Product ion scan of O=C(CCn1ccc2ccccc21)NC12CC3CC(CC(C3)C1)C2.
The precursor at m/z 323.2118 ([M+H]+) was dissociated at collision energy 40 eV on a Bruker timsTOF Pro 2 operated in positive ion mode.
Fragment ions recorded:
intense (>30%) | 135.1175 [C10H15+]
moderate (5-30%) | 93.0704 [C7H9+] 107.0861 [C8H11+]
faint (<5%) | 79.0545 [C6H7+]
